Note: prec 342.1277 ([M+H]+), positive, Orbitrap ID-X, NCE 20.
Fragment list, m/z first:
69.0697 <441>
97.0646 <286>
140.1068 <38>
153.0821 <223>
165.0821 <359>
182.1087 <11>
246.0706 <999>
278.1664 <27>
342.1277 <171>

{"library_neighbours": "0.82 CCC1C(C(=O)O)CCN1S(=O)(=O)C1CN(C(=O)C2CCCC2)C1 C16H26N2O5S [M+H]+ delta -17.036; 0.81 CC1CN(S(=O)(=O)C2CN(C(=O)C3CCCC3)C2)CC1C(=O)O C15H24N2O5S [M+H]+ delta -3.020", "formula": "C15H20FN3O3S", "precursor_ion": "C15H21FN3O3S+", "smiles": "CN1c2ccc(F)cc2N(CCNC(=O)C2CCCC2)S1(=O)=O"}
